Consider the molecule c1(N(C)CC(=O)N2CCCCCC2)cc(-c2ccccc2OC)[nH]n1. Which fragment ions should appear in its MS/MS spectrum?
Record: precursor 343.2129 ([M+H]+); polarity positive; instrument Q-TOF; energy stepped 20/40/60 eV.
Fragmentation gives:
small (<5%):
131.050	133.102	146.061	158.061 [C10H8NO+]	200.082 [C11H10N3O+]
medium (5-30%):
173.092	244.109 [C13H14N3O2+]	343.214 [C19H27N4O2+]
large (>30%):
201.090	216.114 [C12H14N3O+]
Collision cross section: 188.3
